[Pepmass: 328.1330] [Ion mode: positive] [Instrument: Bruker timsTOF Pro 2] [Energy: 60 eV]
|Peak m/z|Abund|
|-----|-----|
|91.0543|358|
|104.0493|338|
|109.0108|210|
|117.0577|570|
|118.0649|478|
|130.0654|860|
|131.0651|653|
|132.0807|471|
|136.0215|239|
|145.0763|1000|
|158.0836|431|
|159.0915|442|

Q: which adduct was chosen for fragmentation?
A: [M+H]+
Q: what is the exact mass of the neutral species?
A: 327.1253
Q: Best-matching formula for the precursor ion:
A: C14H22N3O4S+
Q: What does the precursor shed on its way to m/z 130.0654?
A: C5H14N2O4S
Q: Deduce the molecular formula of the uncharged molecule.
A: C14H21N3O4S
Q: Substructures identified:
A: carboxylic acid, tertiary amine, aniline nitrogen, sulfonamide, benzene ring, piperazine
Q: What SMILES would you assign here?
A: CNS(=O)(=O)c1ccccc1N1CCN(C(C)C(=O)O)CC1
